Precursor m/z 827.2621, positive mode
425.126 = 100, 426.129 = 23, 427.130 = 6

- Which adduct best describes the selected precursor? [2M+Na]+
- Neutral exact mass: 402.1362
- What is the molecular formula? C19H22N4O4S
- Which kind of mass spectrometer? Bruker timsTOF Pro 2
- CE: 40 eV
- CCS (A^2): 271.6
